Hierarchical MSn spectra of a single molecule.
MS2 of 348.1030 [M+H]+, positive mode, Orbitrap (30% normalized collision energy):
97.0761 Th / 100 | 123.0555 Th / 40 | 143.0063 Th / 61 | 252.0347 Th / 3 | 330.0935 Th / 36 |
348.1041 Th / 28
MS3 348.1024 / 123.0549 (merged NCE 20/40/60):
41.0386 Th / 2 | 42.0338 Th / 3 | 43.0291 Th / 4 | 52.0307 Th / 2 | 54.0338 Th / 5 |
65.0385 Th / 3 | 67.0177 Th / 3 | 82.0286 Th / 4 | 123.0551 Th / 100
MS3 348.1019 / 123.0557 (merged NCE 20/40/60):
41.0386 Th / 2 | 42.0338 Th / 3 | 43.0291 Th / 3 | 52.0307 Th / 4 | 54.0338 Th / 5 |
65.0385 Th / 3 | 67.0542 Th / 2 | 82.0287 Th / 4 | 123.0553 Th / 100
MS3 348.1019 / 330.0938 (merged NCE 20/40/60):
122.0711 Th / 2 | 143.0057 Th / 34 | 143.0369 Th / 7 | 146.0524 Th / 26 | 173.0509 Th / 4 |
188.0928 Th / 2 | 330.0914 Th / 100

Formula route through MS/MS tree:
C16H16ClFN5O+, minus C10H9ClFN3 gives C6H7N2O+
C16H16ClFN5O+, minus C10H9ClFN3 gives C6H7N2O+
C16H16ClFN5O+, minus H2O gives C16H14ClFN5+
formula	C16H15ClFN5O
smiles	Cc1nn(C)cc1C(=O)Nc1ccn(Cc2c(F)cccc2Cl)n1
